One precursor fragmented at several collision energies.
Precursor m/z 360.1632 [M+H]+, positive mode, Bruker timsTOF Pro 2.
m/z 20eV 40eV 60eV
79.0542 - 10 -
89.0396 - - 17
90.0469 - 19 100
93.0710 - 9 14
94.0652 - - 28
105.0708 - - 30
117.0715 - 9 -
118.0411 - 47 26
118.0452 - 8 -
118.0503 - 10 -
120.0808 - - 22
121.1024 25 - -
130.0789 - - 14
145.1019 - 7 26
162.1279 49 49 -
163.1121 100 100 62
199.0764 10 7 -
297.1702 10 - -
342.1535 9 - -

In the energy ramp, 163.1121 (C11H15O+) starts as the base peak and 90.0469 (C7H6+) ends as it.
1. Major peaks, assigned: 163.1121 C11H15O+; 162.1279 C11H16N+; 145.1019 C11H13+; 130.0789 C10H10+; 121.1024 C9H13+; 120.0808 C8H10N+; 118.0411 C8H6O+; 105.0708 C8H9+
2. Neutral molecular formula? C20H25NO3S
3. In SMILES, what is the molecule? Cc1cc2c(o1)CC(C)(C)CC2NC(=O)c1cccc(CS(C)=O)c1
